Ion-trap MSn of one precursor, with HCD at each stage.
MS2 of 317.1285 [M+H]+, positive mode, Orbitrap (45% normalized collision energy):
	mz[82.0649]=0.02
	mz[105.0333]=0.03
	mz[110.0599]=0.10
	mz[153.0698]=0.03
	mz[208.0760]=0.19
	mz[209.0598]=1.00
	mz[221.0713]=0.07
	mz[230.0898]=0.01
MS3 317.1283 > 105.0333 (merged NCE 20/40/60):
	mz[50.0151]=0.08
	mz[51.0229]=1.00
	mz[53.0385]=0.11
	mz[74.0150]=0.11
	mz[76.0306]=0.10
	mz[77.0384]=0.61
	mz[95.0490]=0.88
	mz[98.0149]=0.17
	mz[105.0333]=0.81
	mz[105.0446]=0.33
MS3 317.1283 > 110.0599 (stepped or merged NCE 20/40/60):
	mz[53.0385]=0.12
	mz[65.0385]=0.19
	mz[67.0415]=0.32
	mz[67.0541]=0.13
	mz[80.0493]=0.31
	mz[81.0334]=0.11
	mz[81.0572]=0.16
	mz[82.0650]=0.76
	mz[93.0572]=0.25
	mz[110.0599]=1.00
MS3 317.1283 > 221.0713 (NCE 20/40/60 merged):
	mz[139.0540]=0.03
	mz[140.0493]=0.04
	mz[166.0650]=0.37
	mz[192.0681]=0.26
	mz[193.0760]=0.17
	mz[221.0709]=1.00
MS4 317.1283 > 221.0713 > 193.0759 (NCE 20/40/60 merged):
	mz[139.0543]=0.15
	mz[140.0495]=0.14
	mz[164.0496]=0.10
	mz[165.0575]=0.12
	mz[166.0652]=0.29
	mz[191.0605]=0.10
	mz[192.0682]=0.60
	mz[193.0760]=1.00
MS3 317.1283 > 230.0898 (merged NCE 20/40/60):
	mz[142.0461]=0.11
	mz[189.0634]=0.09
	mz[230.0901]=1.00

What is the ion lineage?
C20H17N2O2+ -(C13H12N2O)-> C7H5O+
C20H17N2O2+ -(C6H8O)-> C14H9N2O+ -(CO)-> C13H9N2+
Formula: C20H16N2O2
Smiles: c1ncccc1CNC(=O)c1ccccc1C(=O)c1ccccc1
